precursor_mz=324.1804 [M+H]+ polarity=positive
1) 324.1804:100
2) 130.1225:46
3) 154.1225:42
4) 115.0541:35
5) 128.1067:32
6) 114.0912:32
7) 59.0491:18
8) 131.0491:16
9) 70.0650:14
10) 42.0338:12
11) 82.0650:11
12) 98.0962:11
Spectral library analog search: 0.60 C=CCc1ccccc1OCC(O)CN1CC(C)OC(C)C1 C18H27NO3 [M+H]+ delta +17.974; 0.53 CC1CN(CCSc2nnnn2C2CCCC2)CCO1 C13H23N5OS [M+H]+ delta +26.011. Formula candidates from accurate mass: C15H27F2NO2S (+0.2 ppm), C17H25NO5 (-0.5 ppm), C10H25N7O3S (-2.6 ppm), C11H26N5O4P (+2.7 ppm), C10H22FN7O4 (+4.3 ppm); 12 CHNOPSFCl formulas within 5 ppm. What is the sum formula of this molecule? C17H25NO5. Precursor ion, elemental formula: C17H26NO5+. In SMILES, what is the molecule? COC(=O)c1ccc(OCC(O)CN2CC(C)OC(C)C2)cc1. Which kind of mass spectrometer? Orbitrap ID-X, MSn scans merged into one pseudo-MS2. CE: stepped or merged NCE 20/40/45/60.
